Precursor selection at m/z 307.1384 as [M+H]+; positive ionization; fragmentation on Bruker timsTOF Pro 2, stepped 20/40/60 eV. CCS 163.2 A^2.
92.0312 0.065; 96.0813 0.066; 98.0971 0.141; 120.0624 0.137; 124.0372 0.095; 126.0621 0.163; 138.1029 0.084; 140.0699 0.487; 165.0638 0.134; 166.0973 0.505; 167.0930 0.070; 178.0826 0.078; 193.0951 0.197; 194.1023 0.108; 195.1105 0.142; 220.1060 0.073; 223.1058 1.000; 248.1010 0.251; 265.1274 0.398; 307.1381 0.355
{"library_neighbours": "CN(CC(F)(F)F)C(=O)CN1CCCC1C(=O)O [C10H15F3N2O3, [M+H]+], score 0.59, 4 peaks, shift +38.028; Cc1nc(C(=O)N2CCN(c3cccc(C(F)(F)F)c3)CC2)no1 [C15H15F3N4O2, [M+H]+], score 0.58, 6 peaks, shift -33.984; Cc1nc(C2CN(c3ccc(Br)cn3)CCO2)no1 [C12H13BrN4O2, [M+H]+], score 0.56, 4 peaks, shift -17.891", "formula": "C12H17F3N4O2", "smiles": "Cc1nc(C(=O)N2CC(C)N(CC(F)(F)F)C(C)C2)no1"}
